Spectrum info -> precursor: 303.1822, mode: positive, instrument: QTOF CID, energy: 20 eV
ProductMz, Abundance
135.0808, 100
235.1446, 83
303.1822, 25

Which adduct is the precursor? [M+H]+. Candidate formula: C16H22N4O2. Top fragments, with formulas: 235.1446 C13H19N2O2+; 135.0808 C9H11O+. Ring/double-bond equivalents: 8. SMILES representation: COc1ccc(CNC(=O)NCCCn2ccnc2)cc1C.
